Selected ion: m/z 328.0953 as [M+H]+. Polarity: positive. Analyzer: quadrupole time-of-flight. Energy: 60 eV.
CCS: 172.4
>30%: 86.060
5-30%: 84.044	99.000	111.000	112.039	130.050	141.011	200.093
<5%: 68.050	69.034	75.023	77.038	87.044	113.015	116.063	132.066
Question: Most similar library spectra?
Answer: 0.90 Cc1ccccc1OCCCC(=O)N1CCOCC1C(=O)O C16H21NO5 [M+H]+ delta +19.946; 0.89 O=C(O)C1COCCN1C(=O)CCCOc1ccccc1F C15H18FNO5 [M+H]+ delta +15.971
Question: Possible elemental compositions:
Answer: C15H18ClNO5 (+2.1 ppm), C11H11F2N7O3 (-3.4 ppm), C6H17ClF3N7OS (+7.4 ppm), C12H22ClNO5S (-8.2 ppm); 65 CHNOPSFCl formulas within 10 ppm
Question: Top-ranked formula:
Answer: C15H18ClNO5
Question: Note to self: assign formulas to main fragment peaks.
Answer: 200.093 C9H14NO4+; 141.011 C7H6ClO+; 130.050 C5H8NO3+; 111.000 C6H4Cl+; 86.060 C4H8NO+
Question: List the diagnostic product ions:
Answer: 77.038 = phenyl
Question: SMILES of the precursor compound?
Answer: c1(OCCCC(=O)N2CCOCC2C(=O)O)ccccc1Cl
